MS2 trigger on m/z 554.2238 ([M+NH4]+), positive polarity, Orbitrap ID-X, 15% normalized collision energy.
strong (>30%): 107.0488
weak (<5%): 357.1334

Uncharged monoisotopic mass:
536.1894
Anyone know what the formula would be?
C26H32O12
Which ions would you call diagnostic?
107.0488 = hydroxybenzyl
Rings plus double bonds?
11
Is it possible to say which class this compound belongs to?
Carbohydrates and carbohydrate conjugates
What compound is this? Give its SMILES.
CC(=O)OC(C)C(O)(Cc1ccc(O)cc1)C(=O)OCc1ccc(OC2OC(CO)C(O)C(O)C2O)cc1
